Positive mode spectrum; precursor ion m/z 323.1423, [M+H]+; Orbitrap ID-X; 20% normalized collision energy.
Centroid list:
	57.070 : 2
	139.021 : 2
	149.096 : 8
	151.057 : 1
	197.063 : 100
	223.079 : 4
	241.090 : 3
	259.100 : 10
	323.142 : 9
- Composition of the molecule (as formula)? C16H22N2O3S
- SMILES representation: C(C)(C)(C)c1ccc(OCC)c(S(=O)(=O)n2ccc(C)n2)c1
